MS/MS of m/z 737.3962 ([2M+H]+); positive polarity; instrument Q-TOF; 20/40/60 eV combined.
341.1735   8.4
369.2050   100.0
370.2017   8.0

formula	C19H24N6O2
rdbe	11
